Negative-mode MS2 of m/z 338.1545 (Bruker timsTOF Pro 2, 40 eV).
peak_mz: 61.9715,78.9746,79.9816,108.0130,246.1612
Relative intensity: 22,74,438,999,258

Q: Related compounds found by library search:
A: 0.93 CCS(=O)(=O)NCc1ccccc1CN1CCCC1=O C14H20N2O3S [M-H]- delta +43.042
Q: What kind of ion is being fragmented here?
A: [M-H]-
Q: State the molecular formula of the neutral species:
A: C16H25N3O3S
Q: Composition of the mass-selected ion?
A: C16H24N3O3S-
Q: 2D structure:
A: C1CCCN1Cc1ccc(C(=O)NCCNS(=O)(=O)CC)cc1
